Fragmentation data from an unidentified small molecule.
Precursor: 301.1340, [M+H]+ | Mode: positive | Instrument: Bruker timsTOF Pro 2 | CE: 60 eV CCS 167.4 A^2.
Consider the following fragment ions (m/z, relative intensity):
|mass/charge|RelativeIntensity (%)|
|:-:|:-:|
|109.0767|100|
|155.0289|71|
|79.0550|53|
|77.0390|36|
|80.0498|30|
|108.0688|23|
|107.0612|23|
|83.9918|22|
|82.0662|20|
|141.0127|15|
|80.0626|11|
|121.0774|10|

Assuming [M+H]+, subtracting the adduct gives 301.1340 - 1.0073 = 300.1267 Da for the neutral.
Accurate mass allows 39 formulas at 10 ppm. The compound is C12H20N4O3S (+3.7 ppm, 5 rings plus double bonds).
Fragment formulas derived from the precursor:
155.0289 C6H7N2OS+, loss of C6H14N2O2
109.0767 C6H9N2+, loss of C6H12N2O3S
108.0688 C6H8N2+, loss of C6H13N2O3S
107.0612 C6H7N2+, loss of C6H14N2O3S
80.0498 C5H6N+, loss of C7H15N3O3S
Annotated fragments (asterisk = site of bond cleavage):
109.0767 *Cn1nc(C)c(*)c1C
108.0688 *Cn1nc(C)c(*)c1C
107.0612 *Cn1nc(C)c(*)c1C
Verdict: 2-{4-[cyclopropyl(ethyl)sulfamoyl]-3,5-dimethyl-1H-pyrazol-1-yl}acetamide, formula C12H20N4O3S, SMILES CCN(C1CC1)S(=O)(=O)c1c(C)nn(CC(N)=O)c1C.
